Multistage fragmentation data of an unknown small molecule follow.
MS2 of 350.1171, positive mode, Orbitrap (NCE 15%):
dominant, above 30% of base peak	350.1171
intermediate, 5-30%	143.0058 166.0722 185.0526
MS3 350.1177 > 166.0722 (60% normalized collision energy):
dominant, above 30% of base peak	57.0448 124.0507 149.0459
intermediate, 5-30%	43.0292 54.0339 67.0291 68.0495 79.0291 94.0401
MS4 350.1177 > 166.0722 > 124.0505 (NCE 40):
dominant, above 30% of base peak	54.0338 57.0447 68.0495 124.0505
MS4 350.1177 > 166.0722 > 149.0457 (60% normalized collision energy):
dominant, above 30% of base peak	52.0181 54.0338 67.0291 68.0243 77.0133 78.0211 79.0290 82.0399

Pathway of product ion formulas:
C16H18ClFN5O+ -(C10H10ClF)-> C6H8N5O+ -(CH2N2)-> C5H6N3O+
C16H18ClFN5O+ -(C10H10ClF)-> C6H8N5O+ -(H3N)-> C6H5N4O+
ADDUCT	[M+H]+
FORMULA	C16H17ClFN5O
SMILES	CC(C)C(Nc1nc2c(cnn2C)c(=O)[nH]1)c1ccc(Cl)cc1F
